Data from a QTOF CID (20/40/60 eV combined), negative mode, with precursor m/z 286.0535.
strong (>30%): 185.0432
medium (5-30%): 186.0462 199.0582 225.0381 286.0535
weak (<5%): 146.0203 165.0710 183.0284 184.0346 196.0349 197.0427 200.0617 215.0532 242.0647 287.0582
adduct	[M-H]-
formula	C15H13NO3S
precursor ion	C15H12NO3S-
fragments	225.0381 C14H9OS-; 215.0532 C13H11OS-; 185.0432 C12H9S-; 183.0284 C12H7S-
groups	carboxylic acid, amide, benzene ring, thiophene
smiles	C1Cc2cc(C(=O)NCC(=O)O)sc2-c2ccccc21
